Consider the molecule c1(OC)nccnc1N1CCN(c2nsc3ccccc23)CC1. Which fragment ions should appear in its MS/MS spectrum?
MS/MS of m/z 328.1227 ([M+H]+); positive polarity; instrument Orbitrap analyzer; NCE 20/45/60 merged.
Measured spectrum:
Strong (over 30%) | 152.0817 [C7H10N3O+] 177.0481 [C9H9N2S+] 328.1225 [C16H18N5OS+]
Medium (5 to 30%) | 83.0603 [C4H7N2+] 97.0760 125.0709 136.0216 [C7H6NS+]
Weak (up to 5%) | 42.0339 [C2H4N+] 56.0495 [C3H6N+] 109.0106 111.0552 [C5H7N2O+] 135.0553 [C7H7N2O+] 150.0372 152.0165
